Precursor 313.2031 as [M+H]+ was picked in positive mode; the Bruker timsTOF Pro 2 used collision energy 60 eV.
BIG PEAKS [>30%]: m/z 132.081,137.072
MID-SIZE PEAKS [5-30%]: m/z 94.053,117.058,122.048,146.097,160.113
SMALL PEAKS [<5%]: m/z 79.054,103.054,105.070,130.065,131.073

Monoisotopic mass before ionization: 312.1950
Calculated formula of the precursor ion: C18H25N4O+
Major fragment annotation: 137.072 C7H9N2O+; 132.081 C9H10N+; 122.048 C6H6N2O+
Annotation, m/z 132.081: C9H10N+
Which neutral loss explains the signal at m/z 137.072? C11H16N2
What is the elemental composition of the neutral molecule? C18H24N4O
Determine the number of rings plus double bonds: 9
Notes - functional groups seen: amide; primary amine; benzene ring; pyrazole
Proposed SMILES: CC(C)c1cc(C(=O)N2CCCc3cc(CCN)ccc32)n[nH]1
